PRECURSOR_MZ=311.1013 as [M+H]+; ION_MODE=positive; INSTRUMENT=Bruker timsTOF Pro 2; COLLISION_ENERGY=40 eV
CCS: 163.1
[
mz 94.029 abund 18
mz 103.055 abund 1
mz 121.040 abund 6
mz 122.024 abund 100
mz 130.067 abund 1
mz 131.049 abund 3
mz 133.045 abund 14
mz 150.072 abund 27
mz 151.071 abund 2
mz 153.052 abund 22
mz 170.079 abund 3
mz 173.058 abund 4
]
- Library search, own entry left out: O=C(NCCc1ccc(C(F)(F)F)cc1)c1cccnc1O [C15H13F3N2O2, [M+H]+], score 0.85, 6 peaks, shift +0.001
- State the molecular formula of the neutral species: C15H13F3N2O2
- What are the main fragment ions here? 173.058 C9H8F3+, 133.045 C9H6F+, 122.024 C6H4NO2+, 94.029 C5H4NO+
- Give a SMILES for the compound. O=C(NCCc1ccccc1C(F)(F)F)c1cccnc1O
